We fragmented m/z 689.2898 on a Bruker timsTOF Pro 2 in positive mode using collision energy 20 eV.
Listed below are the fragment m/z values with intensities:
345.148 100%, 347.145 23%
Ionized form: [2M+H]+. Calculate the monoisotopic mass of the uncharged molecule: 344.1404. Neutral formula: C18H21ClN4O. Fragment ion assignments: 345.148 C18H22ClN4O+.
